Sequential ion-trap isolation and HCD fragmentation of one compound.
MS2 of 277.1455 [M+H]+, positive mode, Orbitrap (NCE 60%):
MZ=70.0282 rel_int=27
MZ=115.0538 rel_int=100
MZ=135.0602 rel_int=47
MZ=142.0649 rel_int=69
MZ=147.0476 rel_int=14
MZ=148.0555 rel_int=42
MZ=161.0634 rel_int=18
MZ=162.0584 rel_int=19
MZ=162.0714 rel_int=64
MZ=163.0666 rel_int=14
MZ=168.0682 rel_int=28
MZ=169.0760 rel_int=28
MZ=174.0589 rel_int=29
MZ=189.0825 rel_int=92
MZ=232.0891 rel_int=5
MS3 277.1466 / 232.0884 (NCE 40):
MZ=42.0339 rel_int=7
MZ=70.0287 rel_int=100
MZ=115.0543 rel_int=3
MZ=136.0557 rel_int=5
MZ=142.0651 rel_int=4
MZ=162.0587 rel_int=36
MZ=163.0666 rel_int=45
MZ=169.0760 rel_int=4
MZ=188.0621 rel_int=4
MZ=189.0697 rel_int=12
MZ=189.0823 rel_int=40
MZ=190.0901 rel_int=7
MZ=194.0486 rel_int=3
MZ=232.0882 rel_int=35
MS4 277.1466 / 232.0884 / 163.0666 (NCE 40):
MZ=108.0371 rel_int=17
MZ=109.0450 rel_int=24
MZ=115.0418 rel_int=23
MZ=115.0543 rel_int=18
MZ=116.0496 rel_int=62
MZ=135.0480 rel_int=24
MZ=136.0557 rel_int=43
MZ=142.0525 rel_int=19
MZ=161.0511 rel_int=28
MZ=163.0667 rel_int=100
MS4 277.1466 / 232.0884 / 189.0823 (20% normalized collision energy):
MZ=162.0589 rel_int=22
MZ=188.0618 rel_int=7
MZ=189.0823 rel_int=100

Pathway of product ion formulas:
C14H18FN4O+, minus C2H7N gives C12H11FN3O+, minus C3H3NO gives C9H8FN2+
C14H18FN4O+, minus C2H7N gives C12H11FN3O+, minus CHNO gives C11H10FN2+
Which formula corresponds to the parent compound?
C14H17FN4O
Elucidated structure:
CCNC(=O)NC(C)c1ccc(-n2cccn2)c(F)c1
